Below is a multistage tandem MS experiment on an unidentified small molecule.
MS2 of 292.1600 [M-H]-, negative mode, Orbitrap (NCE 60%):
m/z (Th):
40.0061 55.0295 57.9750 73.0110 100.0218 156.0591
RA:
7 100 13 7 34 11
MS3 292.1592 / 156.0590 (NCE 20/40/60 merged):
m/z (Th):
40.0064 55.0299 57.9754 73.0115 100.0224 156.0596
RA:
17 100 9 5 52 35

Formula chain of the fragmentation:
C14H22N5S-, minus C8H12N2 gives C6H10N3S-
Formula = C14H23N5S
Smiles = CCCc1nsc(N(C)Cc2cc(C(C)(C)C)n[nH]2)n1
